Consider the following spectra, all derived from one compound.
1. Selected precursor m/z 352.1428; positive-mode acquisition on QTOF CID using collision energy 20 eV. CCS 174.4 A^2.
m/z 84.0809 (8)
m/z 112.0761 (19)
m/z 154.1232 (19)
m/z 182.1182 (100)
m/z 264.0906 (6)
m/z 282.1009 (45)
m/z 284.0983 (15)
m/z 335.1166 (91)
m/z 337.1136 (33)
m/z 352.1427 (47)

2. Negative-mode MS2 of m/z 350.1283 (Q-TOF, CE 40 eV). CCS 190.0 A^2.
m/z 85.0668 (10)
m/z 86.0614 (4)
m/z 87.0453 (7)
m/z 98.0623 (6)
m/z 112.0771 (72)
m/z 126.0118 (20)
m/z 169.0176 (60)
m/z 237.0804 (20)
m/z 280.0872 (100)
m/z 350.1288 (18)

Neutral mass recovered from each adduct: 351.1355 from 352.1428 as [M+H]+; 351.1356 from 350.1283 as [M-H]-.
Q: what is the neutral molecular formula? C17H22ClN3O3
Which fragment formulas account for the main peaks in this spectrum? from the [M+H]+ precursor, 335.1166 C17H20ClN2O3+; 282.1009 C13H17ClN3O2+; 182.1182 C10H16NO2+; 154.1232 C9H16NO+; 112.0761 C6H10NO+
Resolved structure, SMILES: CC(C)C(=O)N1CCCC(C(=O)Nc2ccc(Cl)c(C(N)=O)c2)C1
